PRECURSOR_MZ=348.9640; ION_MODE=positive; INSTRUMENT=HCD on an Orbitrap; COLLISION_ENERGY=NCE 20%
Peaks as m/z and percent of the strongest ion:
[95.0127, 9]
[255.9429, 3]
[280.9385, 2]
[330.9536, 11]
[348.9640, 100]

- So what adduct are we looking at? [M+H]+
- formula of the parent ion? C14H10BrN2O2S+
- Fragment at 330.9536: C14H8BrN2OS+
- What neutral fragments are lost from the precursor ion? H2O (water) to 330.9536
- Neutral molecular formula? C14H9BrN2O2S
- What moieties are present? amide; benzene ring; furan; thiazole; aryl bromide
- Deduced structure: O=C(Nc1nc(-c2ccc(Br)cc2)cs1)c1ccco1
- Structure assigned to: N-[4-(4-bromophenyl)-1,3-thiazol-2-yl]-2-furamide
